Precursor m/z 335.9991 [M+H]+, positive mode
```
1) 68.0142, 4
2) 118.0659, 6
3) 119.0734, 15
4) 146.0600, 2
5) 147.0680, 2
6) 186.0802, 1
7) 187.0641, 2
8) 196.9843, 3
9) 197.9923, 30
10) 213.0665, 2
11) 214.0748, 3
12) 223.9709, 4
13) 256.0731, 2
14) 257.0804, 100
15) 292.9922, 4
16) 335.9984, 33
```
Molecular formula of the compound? C13H10BrN3O3
In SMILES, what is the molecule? NC(=O)c1cc(C(=O)N2CCc3cccc(Br)c32)on1
Instrument: Bruker timsTOF Pro 2
Energy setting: 20 eV
CCS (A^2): 163.9
